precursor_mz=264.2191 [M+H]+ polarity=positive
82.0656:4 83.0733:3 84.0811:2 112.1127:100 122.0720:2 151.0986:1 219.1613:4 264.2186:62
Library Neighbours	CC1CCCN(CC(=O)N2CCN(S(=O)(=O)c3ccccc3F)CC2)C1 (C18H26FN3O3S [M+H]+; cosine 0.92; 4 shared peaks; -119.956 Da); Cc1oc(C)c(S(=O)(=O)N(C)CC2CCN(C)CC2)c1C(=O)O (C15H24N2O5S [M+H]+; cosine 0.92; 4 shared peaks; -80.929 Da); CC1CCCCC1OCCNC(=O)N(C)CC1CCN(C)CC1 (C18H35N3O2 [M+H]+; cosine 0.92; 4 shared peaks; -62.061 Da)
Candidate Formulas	C14H25N5 (+3.1 ppm), C13H30ClN3 (-3.8 ppm), C13H29NO4 (+8.2 ppm); 5 CHNOPSFCl formulas within 10 ppm
Formula	C14H25N5
Neutral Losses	C2H7N (dimethylamine or ethylamine) to 219.1613
Smiles	CN1CCC(CN(C)c2ccnc(N(C)C)n2)CC1
Name	N2,N2,N4-trimethyl-N4-[(1-methylpiperidin-4-yl)methyl]pyrimidine-2,4-diamine
Instrument	Bruker timsTOF Pro 2
Collision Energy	stepped 20/40/60 eV
Ccs	166.7
